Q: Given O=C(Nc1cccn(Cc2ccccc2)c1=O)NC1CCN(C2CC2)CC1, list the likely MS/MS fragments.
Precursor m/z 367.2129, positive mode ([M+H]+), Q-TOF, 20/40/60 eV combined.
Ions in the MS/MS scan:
91.055(100) <C7H7+>;
124.113(15) <C8H14N+>;
125.072(3) <C6H9N2O+>;
141.139(14) <C8H17N2+>;
167.119(46) <C9H15N2O+>;
201.103(54) <C12H13N2O+>;
227.082(16) <C13H11N2O2+>;
367.213(17) <C21H27N4O2+>
Collision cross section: 191.9
